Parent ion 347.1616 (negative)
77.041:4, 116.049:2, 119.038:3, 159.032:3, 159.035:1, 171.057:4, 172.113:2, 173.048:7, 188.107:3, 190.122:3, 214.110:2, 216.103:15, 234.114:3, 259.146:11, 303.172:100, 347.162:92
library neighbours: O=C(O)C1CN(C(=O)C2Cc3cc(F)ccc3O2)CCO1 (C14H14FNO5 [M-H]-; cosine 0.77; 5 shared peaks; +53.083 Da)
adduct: [M-H]-
candidate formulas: C18H24N2O5 (+1.0 ppm), C18H27ClF2O2 (+6.1 ppm), C16H23F3N2O3 (+8.0 ppm); 55 CHNOPSFCl formulas within 10 ppm
formula: C18H24N2O5
precursor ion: C18H23N2O5-
fragments: 303.172 C17H23N2O3-, 259.146 C15H19N2O2-, 234.114 C13H16NO3-, 216.103 C13H14NO2-, 77.041 C6H5-
neutral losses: CO2 (carbon dioxide) to 303.172
smiles: CC(C)CC(NC(=O)c1ccc(C(=O)O)cc1)C(=O)N1CCOCC1
name: 4-{[(2S)-4-methyl-1-(morpholin-4-yl)-1-oxopentan-2-yl]carbamoyl}benzoic acid
instrument: Bruker timsTOF Pro 2
collision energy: 20/40/60 eV combined
ccs: 199.9
